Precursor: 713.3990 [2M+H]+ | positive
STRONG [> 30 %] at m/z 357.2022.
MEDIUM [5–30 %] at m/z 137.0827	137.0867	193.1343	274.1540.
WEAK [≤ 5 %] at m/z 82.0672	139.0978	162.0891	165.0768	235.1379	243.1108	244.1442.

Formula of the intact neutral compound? C18H24N6O2
Looking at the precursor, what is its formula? C36H49N12O4+
Main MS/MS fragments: 357.2022 C18H25N6O2+, 274.1540 C15H20N3O2+, 244.1442 C14H18N3O+, 193.1343 C11H17N2O+, 165.0768 C7H9N4O+, 139.0978 C6H11N4+, 137.0827 C6H9N4+
2D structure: c1ccc(OC)c(N2CCN(C(=O)C3Cn4c(C)nnc4CN3)CC2)c1
Library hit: 1-(2-methoxyphenyl)-4-{3-methyl-5H,6H,7H,8H-[1,2,4]triazolo[4,3-a]pyrazine-6-carbonyl}piperazine
Instrument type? Bruker timsTOF Pro 2
Collision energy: 60 eV
CCS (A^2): 282.5
